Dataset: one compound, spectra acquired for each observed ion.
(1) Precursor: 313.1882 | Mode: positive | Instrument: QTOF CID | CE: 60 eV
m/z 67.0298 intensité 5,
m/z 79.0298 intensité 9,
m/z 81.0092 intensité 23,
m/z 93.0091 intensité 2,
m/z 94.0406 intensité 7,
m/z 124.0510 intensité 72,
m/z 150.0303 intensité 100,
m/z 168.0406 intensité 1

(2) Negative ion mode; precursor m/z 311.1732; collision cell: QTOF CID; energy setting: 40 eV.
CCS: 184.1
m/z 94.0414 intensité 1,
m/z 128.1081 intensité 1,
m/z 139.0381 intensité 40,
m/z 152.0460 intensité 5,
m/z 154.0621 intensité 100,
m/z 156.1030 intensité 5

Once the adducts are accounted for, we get 312.1809 from 313.1882 as [M+H]+; 312.1805 from 311.1732 as [M-H]-.
1. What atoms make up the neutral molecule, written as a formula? C14H24N4O4
2. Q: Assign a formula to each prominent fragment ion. from the [M+H]+ precursor, 150.0303 C6H4N3O2+; 124.0510 C5H6N3O+; 94.0406 C4H4N3+; 81.0092 C3HN2O+; 79.0298 C4H3N2+
3. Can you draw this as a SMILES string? COC(=O)c1cc(NC(=O)NC(CO)CC(C)(C)C)n(C)n1
